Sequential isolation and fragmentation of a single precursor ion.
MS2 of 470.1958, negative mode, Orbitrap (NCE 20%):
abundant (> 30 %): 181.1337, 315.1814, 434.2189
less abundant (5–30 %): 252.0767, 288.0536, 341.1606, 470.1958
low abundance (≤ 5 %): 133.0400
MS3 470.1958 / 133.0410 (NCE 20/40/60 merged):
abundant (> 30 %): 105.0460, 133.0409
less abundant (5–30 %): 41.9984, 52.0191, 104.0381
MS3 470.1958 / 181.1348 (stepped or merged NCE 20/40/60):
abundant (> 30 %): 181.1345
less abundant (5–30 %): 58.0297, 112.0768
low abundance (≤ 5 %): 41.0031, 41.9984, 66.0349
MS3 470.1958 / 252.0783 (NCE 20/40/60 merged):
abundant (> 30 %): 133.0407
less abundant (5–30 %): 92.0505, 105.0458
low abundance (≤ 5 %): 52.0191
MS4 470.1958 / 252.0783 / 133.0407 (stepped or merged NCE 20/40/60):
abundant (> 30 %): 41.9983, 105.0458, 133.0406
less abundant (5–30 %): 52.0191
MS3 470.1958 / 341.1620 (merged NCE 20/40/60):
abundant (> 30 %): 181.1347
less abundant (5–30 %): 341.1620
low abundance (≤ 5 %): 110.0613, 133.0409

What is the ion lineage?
C24H29ClN5O3-, minus C17H24ClN3O2 gives C7H5N2O-
C24H29ClN5O3-, minus C14H12ClN3O2 gives C10H17N2O-
C24H29ClN5O3-, minus C10H19ClN2O gives C14H10N3O2-, minus C7H5NO gives C7H5N2O-
C24H29ClN5O3-, minus C6H8ClN gives C18H21N4O3-
1. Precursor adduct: [M+Cl]-
2. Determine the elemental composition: C24H29N5O3
3. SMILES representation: O=C(Nc1ccccc1)Nc1ccc(NC(=O)N2CCCC(C(=O)NCC3CC3)C2)cc1
4. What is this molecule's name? N3-(CYCLOPROPYLMETHYL)-N1-{4-[(PHENYLCARBAMOYL)AMINO]PHENYL}PIPERIDINE-1,3-DICARBOXAMIDE
